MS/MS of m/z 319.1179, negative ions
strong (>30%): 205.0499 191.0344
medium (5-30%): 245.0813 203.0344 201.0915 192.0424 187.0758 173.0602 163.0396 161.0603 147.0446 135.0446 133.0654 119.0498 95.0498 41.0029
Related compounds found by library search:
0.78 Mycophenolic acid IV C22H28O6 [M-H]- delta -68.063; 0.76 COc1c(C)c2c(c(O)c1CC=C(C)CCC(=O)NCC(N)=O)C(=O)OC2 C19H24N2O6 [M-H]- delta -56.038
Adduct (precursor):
[M-H]-
Which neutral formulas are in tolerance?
C14H12N10 (+1.7 ppm), C17H20O6 (-2.5 ppm), C7H22Cl2N8O2 (+2.8 ppm), C8H22F2N6OS2 (-4.0 ppm); 24 CHNOPSFCl formulas within 5 ppm
Formula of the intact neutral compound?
C17H20O6
Which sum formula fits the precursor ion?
C17H19O6-
Annotate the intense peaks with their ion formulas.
245.0813 C14H13O4-, 205.0499 C11H9O4-, 201.0915 C13H13O2-, 191.0344 C10H7O4-, 187.0758 C12H11O2-, 173.0602 C11H9O2-, 161.0603 C10H9O2-, 133.0654 C9H9O-
Origin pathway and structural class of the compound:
Polyketides / Cyclic polyketides
What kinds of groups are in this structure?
carboxylic acid; lactone; phenol; methoxy; benzene ring
Can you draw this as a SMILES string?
COc1c(C)c2c(c(O)c1CC=C(C)CCC(=O)O)C(=O)OC2
Proposed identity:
mycophenolic acid
Which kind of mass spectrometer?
Orbitrap ID-X
Which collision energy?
60% (normalized)
